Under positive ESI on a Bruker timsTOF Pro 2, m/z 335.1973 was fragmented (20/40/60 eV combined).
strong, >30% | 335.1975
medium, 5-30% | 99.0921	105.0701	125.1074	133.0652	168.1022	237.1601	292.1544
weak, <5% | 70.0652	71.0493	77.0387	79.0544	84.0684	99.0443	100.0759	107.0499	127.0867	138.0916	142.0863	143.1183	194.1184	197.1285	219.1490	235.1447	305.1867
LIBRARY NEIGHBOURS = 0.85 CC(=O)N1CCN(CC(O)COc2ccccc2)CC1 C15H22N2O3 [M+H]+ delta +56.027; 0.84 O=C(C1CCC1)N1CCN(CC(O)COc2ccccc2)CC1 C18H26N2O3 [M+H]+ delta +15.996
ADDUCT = [M+H]+
FORMULA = C18H26N2O4
DIAGNOSTIC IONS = 77.0387 = phenyl
RDBE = 7
SMILES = O=C(C1CCOC1)N1CCN(CC(O)COc2ccccc2)CC1
